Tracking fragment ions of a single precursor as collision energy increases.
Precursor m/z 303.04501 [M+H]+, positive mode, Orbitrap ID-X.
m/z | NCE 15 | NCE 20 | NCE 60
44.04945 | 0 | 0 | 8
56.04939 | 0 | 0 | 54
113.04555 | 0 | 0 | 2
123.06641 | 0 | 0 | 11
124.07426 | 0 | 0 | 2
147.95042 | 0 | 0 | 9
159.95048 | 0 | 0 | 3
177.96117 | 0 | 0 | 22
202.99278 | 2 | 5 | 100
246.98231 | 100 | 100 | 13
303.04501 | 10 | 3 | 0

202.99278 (C5H8BrN4+) becomes the base peak at high energy, while 246.98231 (C6H8BrN4O2+) holds that role at low energy.
formula	C10H15BrN4O2
smiles	CC(C)(C)OC(=O)N1CCn2c(Br)nnc2C1
